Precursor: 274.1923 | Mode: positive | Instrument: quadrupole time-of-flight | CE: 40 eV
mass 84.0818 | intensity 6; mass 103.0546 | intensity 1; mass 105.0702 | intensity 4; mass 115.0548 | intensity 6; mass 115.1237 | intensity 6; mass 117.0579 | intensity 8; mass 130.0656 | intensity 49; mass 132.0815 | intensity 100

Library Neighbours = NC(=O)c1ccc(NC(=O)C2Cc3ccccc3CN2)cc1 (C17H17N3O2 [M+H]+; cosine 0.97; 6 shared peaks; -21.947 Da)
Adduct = [M+H]+
Formula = C16H23N3O
Smiles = CNCC1CCN(C(=O)C2Cc3ccccc3CN2)C1
